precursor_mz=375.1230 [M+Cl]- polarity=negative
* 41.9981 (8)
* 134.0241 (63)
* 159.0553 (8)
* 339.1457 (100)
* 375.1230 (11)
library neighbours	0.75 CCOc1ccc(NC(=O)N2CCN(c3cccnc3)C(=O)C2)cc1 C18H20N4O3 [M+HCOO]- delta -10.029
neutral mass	340.1535
candidate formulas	C18H20N4O3 (+0.2 ppm), C14H25FO8 (+0.7 ppm), C11H20N10OS (-1.8 ppm), C11H26ClN6O2P (-2.2 ppm), C12H21N8O2P (+3.2 ppm); 26 CHNOPSFCl formulas within 5 ppm
formula	C18H20N4O3
rdbe	11
smiles	COc1ccc(NC(=O)Cn2c(C)cc(-c3nnc(C)o3)c2C)cc1
instrument	Orbitrap ID-X
collision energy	stepped or merged NCE 15/20/60
